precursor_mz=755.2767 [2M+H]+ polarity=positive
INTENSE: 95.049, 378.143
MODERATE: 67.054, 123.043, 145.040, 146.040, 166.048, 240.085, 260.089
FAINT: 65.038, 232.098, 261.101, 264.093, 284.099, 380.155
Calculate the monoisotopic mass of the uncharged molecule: 377.1351
Q: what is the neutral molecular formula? C19H18F3N3O2
Assign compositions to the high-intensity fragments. 378.143 C19H19F3N3O2+; 284.099 C16H12F2N3+; 166.048 C6H7F3NO+; 145.040 C8H5N2O+; 95.049 C6H7O+; 67.054 C5H7+
Candidate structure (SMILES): CC(C)C#CC(=O)N1CCC(c2nc(-c3ccccc3)no2)(C(F)(F)F)C1
MS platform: Bruker timsTOF Pro 2
CE: 60 eV
CCS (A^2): 265.9
